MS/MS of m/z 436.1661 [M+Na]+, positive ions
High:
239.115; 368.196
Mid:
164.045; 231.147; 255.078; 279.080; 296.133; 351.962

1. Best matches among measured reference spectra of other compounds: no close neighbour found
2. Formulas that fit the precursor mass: C22H27N3O3S (-1.0 ppm), C10H27F3N7O5P (+1.3 ppm), C14H29ClFN7O2S (-1.7 ppm), C14H28FN5O6S (+5.9 ppm), C25H23N3O3 (+7.1 ppm); 115 CHNOPSFCl formulas within 10 ppm
3. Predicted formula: C22H27N3O3S
4. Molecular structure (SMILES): CN(C)c1ccc(C2(C(=O)N3CCN(S(C)(=O)=O)c4ccccc4C3)CC2)cc1
5. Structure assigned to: 4-[1-(1-methanesulfonyl-2,3,4,5-tetrahydro-1H-1,4-benzodiazepine-4-carbonyl)cyclopropyl]-N,N-dimethylaniline
6. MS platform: Bruker timsTOF Pro 2
7. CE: 40 eV
8. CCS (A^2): 290.0
